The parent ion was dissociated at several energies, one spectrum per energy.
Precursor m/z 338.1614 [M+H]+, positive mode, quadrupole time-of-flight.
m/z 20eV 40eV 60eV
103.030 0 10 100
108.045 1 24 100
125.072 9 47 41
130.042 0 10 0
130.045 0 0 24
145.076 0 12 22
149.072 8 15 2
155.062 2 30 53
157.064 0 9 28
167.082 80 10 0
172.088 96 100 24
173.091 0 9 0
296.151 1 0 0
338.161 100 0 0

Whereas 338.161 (C18H20N5O2+) is the most intense fragment under gentle conditions, 108.045 (C6H6NO+) prevails under harsh ones.
What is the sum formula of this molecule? C18H19N5O2
Any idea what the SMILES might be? c1(CNC(C)=O)cc(OC2CCN(c3ncccc3C#N)C2)ccn1
